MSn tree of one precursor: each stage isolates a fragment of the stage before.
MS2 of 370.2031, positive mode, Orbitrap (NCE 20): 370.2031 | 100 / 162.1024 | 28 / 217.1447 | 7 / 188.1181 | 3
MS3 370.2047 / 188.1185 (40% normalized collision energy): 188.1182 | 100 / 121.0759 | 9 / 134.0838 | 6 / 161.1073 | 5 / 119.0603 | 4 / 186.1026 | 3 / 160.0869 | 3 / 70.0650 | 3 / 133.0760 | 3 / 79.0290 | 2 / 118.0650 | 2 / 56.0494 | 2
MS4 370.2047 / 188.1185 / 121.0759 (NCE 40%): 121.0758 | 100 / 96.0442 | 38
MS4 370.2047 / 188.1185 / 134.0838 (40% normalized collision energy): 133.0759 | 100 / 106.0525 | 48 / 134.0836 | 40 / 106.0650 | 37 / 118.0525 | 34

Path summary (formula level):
C20H25FN5O+, minus C9H11FN2O gives C11H14N3+, minus C4H5N gives C7H9N2+
C20H25FN5O+, minus C9H11FN2O gives C11H14N3+, minus C3H4N gives C8H10N2+
{"adduct": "[M+H]+", "formula": "C20H24FN5O", "smiles": "O=C(CN1CCN(c2ccc(C3CC3)nn2)CC1)NCc1ccc(F)cc1"}
